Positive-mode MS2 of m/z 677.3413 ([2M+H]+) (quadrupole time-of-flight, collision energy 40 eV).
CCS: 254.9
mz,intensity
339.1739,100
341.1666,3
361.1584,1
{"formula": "C17H26N2O3S", "fragments": "339.1739 C17H27N2O3S+"}
